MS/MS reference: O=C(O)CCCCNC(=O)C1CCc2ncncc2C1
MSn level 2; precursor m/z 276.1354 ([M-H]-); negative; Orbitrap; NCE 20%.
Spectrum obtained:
**DOMINANT (>30%)** 276.1353 [C14H18N3O3-]
**INTERMEDIATE (5-30%)** 116.0713 [C5H10NO2-]; 232.1457 [C13H18N3O-]
**MINOR (<5%)** 134.0607 [C8H8NO-]; 176.0826 [C9H10N3O-]
